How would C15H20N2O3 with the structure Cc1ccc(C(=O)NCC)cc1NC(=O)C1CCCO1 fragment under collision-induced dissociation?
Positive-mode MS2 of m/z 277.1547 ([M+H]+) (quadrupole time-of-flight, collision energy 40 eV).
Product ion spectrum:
        m/z  intensidad
    71.0507          15
    91.0552          29
    93.0582          21
   106.0670          36
   108.0820         100
   117.0337          20
   117.0586          12
   134.0613          60
   143.0733          19
   162.0920           9
   176.1059           8
   177.1019          10
   179.1178          21
   186.0927          13
   204.1023          21
   232.0978          58
CCS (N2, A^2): 169.0
